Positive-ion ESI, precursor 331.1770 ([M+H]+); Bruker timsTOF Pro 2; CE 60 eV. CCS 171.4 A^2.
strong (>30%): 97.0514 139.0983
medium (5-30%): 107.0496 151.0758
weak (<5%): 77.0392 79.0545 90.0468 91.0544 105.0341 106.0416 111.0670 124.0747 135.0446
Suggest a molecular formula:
C17H22N4O3
Elucidated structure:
COc1ccc(CCC(=O)Nc2nnc3n2CCCC3)cc1OC
